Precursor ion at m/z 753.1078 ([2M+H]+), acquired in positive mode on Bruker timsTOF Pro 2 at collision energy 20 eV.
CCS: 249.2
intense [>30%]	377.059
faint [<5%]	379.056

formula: C15H12F4N2O3S
precursor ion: C30H25F8N4O6S2+
